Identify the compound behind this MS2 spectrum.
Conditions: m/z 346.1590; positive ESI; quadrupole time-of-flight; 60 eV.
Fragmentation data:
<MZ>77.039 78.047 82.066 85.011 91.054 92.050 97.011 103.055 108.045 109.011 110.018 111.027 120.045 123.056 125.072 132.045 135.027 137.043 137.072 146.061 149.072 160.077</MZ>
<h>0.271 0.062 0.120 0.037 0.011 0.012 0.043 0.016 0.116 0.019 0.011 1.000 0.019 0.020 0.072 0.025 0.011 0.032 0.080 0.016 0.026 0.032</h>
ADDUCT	[M+H]+
NEUTRAL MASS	345.1511
PRECURSOR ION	C18H24N3O2S+
FRAGMENTS	137.072 C7H9N2O+; 111.027 C6H7S+; 108.045 C6H6NO+; 82.066 C5H8N+; 77.039 C6H5+
FORMULA	C18H23N3O2S
RDBE	9
GROUPS	amide; tertiary amine; pyridine; pyrrolidine; thiophene
SMILES	c1cc(OC2CCN(CCc3cccs3)C2)cc(CNC(C)=O)n1
NAME	N-{[4-({1-[2-(thiophen-2-yl)ethyl]pyrrolidin-3-yl}oxy)pyridin-2-yl]methyl}acetamide
